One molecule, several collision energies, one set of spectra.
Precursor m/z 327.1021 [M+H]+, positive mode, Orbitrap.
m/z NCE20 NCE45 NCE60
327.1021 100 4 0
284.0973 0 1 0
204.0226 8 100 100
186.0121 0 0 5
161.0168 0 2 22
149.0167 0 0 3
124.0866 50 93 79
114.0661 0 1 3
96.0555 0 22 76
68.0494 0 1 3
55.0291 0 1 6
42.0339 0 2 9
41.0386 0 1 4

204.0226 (C9H6N3OS+) becomes the base peak at high energy, while 327.1021 (C15H15N6OS+) holds that role at low energy.
1. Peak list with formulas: 204.0226 C9H6N3OS+, 124.0866 C6H10N3+, 96.0555 C4H6N3+
2. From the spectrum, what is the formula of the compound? C15H14N6OS
3. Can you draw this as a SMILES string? CCn1nc(C)c(Cn2cnc3c(sc4ncccc43)c2=O)n1
